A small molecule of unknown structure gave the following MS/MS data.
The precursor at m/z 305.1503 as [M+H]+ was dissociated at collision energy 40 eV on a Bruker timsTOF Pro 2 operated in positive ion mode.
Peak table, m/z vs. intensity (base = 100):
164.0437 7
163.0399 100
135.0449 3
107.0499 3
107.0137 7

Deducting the [M+H]+ adduct from the precursor gives 305.1503 - 1.0073 = 304.1430 Da.
At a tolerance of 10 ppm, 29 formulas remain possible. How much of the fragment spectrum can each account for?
C9H20N8O2S +0.1 ppm, 94%
C16H20N2O4 +2.4 ppm, 94%
C7H19F3N8S +8.1 ppm, 89%
C11H18F2N6O2 -9.6 ppm, 94%
Candidate C16H20N2O4 preferred (+2.4 ppm, RDBE 8); candidates such as C9H20N8O2S achieve the same coverage only with more heteroatom kinds.
Breaking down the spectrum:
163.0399 C9H7O3+, loss of C7H14N2O
107.0499 C7H7O+, loss of C9H14N2O3
107.0137 C6H3O2+, loss of C10H18N2O2
For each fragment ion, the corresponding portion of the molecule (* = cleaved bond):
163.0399 *C(=O)c1cccc2c1OCCO2
So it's CN1CCC(CNC(=O)c2cccc3c2OCCO3)CC1=O, which fits C16H20N2O4.
